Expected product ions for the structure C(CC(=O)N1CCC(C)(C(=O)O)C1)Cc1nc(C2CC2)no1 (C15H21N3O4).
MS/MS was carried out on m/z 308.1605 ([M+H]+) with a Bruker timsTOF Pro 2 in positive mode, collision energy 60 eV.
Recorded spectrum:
strong (>30%): 84.0819 [C5H10N+]
medium (5-30%): 82.0660 [C5H8N+] 83.0611 [C4H7N2+] 112.0766 [C6H10NO+] 128.0715 [C6H10NO2+] 198.1131 [C10H16NO3+]
weak (<5%): 80.0507 [C5H6N+] 95.0611 [C5H7N2+] 96.0451 [C5H6NO+] 108.0459 [C6H6NO+] 109.0402 [C5H5N2O+] 130.0871 [C6H12NO2+] 137.0732 [C7H9N2O+]
CCS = 173.0
